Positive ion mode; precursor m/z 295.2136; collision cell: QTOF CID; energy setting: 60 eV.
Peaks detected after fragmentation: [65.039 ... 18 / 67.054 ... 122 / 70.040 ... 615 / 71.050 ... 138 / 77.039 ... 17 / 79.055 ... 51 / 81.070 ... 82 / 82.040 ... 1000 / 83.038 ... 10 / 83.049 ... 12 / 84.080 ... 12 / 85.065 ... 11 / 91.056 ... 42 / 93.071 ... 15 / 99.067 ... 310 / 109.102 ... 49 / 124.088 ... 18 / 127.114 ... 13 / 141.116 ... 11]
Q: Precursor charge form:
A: [M+H]+
Q: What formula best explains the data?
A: C15H26N4O2
Q: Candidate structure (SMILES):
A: CC(C)C1OCCCC1C(=O)NCc1nncn1C(C)C
